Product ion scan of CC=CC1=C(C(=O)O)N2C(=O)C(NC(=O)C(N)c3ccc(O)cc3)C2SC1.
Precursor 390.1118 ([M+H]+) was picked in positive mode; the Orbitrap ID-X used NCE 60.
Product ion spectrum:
strong (>30%): 67.054 85.039 94.065 114.000 138.037
medium (5-30%): 44.979 86.005 95.049 110.005 111.026 122.060 166.032
